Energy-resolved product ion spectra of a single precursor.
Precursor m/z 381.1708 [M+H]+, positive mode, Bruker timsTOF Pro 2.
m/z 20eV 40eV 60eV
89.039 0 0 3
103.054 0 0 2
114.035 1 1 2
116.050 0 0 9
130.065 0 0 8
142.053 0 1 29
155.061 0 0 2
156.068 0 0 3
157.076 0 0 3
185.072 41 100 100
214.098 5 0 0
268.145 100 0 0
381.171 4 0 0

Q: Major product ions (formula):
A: 268.145 C16H18N3O+; 142.053 C9H6N2+
Q: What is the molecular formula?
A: C21H21FN4O2
Q: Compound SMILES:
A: c1cccc(-n2nc(C(=O)N3CCC(Oc4ncccc4F)CC3)cc2C)c1
